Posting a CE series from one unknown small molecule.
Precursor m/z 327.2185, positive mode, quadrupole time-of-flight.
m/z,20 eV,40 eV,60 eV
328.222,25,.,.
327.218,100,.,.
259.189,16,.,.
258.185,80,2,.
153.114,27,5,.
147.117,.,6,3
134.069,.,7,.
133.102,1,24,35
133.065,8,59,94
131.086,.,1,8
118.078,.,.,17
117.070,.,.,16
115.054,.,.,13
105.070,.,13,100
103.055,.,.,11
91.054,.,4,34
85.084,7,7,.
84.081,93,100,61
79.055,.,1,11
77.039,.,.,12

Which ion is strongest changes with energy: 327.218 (C19H27N4O+) at the low end, 105.070 (C8H9+) at the high end.
Precursor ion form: [M+H]+. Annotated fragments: 258.185 C17H24NO+, 153.114 C7H13N4+, 133.102 C10H13+, 133.065 C9H9O+, 118.078 C9H10+, 117.070 C9H9+, 115.054 C9H7+, 105.070 C8H9+. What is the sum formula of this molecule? C19H26N4O. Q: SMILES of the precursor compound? CC(C)c1ccc(CCC(=O)N2CCC(n3ccnn3)CC2)cc1.
